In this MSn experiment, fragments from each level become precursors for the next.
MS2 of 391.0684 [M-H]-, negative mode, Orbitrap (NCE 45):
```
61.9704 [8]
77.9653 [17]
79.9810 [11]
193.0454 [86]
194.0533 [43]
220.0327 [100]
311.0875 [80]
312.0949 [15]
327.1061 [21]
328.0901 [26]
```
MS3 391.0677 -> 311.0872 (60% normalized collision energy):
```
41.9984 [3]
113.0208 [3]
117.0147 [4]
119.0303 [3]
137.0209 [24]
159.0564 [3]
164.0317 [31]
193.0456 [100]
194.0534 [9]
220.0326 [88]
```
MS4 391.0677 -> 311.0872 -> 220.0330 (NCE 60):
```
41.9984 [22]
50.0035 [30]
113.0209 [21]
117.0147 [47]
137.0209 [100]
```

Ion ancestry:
C17H13F2N4O3S- -(H2NO2S)-> C17H11F2N3O- -(C7H7)-> C10H4F2N3O-
Suggest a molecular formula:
C17H14F2N4O3S
Tentative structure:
N(C(=O)c1ccc(CS(N)(=O)=O)cc1)c1cc(-c2cc(F)cc(F)c2)[nH]n1
